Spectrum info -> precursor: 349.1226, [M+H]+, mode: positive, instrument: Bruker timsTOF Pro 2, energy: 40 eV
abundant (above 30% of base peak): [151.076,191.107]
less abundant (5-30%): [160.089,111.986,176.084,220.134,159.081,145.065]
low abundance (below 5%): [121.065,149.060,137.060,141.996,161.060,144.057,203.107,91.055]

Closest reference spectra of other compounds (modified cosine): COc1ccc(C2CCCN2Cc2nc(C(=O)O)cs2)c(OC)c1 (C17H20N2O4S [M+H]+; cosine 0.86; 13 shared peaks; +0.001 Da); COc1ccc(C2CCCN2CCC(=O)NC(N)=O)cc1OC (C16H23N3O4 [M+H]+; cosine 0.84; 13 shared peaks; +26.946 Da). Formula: C17H20N2O4S. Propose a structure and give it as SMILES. COc1ccc(C2CCCN2Cc2nc(C(=O)O)cs2)cc1OC.
